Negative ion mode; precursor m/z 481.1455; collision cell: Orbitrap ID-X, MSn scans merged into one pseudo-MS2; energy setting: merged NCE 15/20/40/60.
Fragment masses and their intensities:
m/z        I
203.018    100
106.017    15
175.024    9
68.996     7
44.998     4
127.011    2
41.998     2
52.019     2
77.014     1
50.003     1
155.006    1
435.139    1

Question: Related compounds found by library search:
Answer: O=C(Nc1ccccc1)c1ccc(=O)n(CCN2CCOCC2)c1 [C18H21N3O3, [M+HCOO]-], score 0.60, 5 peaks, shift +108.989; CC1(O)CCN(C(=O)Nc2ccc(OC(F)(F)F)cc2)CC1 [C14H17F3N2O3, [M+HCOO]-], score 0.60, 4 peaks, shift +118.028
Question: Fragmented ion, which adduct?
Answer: [M+HCOO]-
Question: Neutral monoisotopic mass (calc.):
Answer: 436.1471
Question: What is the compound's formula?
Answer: C19H19F3N6O3
Question: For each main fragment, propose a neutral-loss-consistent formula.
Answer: 203.018 C6H2F3N4O-; 175.024 C5H2F3N4-; 68.996 CF3-
Question: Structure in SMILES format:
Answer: COc1ccccc1NC(=O)N1CCC(COc2ccc3nnc(C(F)(F)F)n3n2)C1
